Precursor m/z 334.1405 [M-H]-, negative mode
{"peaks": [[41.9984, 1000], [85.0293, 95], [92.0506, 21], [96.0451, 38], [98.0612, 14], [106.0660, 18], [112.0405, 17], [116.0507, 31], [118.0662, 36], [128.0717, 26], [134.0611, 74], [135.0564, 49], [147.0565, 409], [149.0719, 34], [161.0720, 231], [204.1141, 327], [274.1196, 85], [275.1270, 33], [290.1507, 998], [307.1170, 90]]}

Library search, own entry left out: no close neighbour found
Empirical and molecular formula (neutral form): C16H21N3O5
What's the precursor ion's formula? C16H20N3O5-
Can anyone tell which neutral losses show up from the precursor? CO2 (carbon dioxide) to 290.1507
Which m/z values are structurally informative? 41.9984 = cyanate
What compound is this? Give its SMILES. COC(C)(C(=O)O)C(=O)N1CCN(c2ccc(C(N)=O)cc2)CC1
MS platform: Orbitrap ID-X, MSn scans merged into one pseudo-MS2
Collision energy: stepped or merged NCE 15/20/40/60
